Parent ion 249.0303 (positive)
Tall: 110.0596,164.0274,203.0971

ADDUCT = [M+Na]+
CANDIDATE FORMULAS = C7H12F2N2S2 (+0.4 ppm), C9H10N2O3S (-0.6 ppm), C10H3FN6 (+3.3 ppm); 11 CHNOPSFCl formulas within 5 ppm
FORMULA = C9H10N2O3S
SMILES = O=C(O)Cc1csc(N2CCCC2=O)n1
INSTRUMENT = Orbitrap ID-X
COLLISION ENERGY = 60% (normalized)
